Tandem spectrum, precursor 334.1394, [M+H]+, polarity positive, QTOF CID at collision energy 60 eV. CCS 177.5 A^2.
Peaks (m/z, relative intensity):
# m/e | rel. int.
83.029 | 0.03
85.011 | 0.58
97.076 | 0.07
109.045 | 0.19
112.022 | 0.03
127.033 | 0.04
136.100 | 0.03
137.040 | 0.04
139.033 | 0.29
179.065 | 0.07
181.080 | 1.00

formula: C17H20FN3OS
groups: amide; aniline nitrogen; benzene ring; pyrrolidine; thiazole; aryl fluoride
smiles: C1CCN(c2nc(CCNC(=O)c3cc(F)ccc3C)cs2)C1
name: 5-fluoro-2-methyl-N-{2-[2-(pyrrolidin-1-yl)-1,3-thiazol-4-yl]ethyl}benzamide
